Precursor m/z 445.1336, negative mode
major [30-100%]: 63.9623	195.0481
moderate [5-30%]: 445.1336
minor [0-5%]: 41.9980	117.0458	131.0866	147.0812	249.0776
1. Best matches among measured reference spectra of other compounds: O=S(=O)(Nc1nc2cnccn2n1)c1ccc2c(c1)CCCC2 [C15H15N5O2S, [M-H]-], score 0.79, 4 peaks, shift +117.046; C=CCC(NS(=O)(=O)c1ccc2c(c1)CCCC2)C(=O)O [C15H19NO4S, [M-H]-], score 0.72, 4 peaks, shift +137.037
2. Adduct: [M-H]-
3. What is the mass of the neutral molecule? 446.1413
4. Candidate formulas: C24H22N4O3S (-0.9 ppm), C20H28Cl2F4O2 (+1.4 ppm), C18H27ClF4N2O2S (-2.0 ppm), C17H24F5N2O4P (+3.3 ppm), C14H23ClF4N8S (+4.0 ppm); 134 CHNOPSFCl formulas within 5 ppm
5. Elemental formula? C24H22N4O3S
6. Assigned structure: O=S(=O)(Nc1ccccc1Cc1nc(-c2cccnc2)no1)c1ccc2c(c1)CCCC2
7. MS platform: Orbitrap ID-X, MSn scans merged into one pseudo-MS2
8. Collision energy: merged NCE 20/30/40/60
